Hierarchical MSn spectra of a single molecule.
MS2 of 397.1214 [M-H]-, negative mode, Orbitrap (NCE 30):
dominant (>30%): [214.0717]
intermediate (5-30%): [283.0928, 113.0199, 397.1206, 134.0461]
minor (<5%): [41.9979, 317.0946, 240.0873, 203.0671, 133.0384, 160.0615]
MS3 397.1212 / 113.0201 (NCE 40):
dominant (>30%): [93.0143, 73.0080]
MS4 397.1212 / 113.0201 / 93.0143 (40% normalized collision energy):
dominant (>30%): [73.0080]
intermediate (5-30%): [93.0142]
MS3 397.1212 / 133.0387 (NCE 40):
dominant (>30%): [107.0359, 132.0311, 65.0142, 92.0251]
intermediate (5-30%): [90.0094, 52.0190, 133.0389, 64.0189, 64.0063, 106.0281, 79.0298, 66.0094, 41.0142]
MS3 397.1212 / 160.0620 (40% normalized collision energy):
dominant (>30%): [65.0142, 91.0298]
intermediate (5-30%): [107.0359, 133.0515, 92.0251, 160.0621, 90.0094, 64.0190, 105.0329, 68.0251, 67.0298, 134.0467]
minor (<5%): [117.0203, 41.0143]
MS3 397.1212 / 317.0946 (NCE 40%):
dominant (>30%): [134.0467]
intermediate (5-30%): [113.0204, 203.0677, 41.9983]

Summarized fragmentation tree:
C19H15F2N6O2-, minus C13H12N6O2 gives C6H3F2-, minus FH gives C6H2F-
C19H15F2N6O2-, minus C14H12F2NO2 gives C5H3N5-
C19H15F2N6O2-, minus C12H9F2NO2 gives C7H6N5-
{"formula": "C19H16F2N6O2", "smiles": "O=C(NCCn1ncc2c(NCc3ccco3)ncnc21)c1ccc(F)cc1F"}
